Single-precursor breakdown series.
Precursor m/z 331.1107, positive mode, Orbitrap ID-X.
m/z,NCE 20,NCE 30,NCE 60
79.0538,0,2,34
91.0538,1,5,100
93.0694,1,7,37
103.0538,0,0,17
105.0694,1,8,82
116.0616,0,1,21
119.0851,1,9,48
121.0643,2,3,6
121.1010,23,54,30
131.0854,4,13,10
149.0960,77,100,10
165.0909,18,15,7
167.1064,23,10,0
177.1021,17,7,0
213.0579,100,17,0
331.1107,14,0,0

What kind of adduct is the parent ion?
[M+H]+
Give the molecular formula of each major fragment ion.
213.0579 C10H13O3S+, 149.0960 C10H13O+, 131.0854 C10H11+, 121.1010 C9H13+, 119.0851 C9H11+, 116.0616 C9H8+, 105.0694 C8H9+, 103.0538 C8H7+
Which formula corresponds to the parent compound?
C17H18N2O3S
Putative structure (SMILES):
COc1c(C)cc(S(=O)(=O)n2cnc3ccccc32)c(C)c1C
